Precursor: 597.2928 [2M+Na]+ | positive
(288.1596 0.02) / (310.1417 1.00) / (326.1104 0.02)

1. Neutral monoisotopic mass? 287.1521
2. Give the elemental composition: C17H21NO3
3. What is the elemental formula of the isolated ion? C34H42N2NaO6+
4. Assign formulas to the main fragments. 310.1417 C17H21NNaO3+
5. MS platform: Bruker timsTOF Pro 2
6. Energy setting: 20/40/60 eV combined
7. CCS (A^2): 283.3
